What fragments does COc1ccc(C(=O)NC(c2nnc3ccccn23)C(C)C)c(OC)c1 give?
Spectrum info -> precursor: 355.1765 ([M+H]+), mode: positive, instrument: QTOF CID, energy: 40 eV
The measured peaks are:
174.1034 9 C10H12N3+
165.0555 100 C9H9O3+
120.0561 28 C6H6N3+
93.0450 2
CCS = 188.2
